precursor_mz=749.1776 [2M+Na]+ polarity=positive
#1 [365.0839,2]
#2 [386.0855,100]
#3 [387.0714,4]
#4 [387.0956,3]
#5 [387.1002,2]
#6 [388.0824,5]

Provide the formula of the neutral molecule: C16H12F3N5O2. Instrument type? Bruker timsTOF Pro 2. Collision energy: 40 eV. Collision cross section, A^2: 253.5.
